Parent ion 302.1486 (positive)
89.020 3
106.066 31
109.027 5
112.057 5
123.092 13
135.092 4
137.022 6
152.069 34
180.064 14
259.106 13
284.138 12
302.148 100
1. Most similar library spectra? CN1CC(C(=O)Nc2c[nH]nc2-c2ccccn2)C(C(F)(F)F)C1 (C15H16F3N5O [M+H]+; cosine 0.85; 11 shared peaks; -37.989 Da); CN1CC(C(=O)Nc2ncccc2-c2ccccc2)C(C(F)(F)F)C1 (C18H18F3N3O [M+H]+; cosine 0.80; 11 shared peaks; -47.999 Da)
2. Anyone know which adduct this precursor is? [M+H]+
3. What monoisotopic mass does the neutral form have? 301.1402
4. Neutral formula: C14H18F3N3O
5. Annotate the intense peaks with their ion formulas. 259.106 C12H14F3N2O+; 180.064 C7H9F3NO+; 152.069 C6H9F3N+
6. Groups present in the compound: amide; tertiary amine; pyridine; pyrrolidine; trifluoromethyl
7. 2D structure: CN1CC(C(=O)NCc2ncccc2C)C(C(F)(F)F)C1
8. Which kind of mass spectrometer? Bruker timsTOF Pro 2
9. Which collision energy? 20/40/60 eV combined
